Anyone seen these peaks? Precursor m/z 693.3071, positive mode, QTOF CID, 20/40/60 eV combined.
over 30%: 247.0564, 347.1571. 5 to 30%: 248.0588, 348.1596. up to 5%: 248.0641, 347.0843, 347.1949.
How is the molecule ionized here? [2M+H]+
Neutral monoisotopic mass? 346.1493
What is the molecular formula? C19H20F2N2O2
Translate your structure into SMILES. COc1ccc(-c2ccc(C(=O)N3CCC(CN)C3)c(F)c2)c(F)c1
